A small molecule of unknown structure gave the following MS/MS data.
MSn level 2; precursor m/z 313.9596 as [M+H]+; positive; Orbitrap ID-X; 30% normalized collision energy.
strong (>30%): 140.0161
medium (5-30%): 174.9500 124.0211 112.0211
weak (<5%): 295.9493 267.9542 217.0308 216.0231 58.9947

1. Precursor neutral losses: H2O (water) to 295.9493
2. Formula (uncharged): C10H8BrN3O2S
3. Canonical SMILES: c1csc(C2(Oc3ncc(Br)cn3)COC2)n1
